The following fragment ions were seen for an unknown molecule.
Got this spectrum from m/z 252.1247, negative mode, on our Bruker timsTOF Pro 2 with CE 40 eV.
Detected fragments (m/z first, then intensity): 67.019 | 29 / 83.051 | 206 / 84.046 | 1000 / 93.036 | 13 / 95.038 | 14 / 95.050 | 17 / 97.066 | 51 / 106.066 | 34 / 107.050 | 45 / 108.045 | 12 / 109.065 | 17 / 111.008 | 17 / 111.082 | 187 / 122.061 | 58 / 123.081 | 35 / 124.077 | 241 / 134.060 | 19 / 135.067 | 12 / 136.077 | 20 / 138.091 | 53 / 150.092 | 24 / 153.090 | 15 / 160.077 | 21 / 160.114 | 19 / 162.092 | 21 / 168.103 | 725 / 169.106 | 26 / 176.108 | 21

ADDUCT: [M-H]-
FORMULA: C13H19NO4
NAME: 2-{cyclopropyl[(oxolan-3-yl)methyl]carbamoyl}cyclopropane-1-carboxylic acid
SMILES: C1CC1N(CC1CCOC1)C(=O)C1CC1C(=O)O
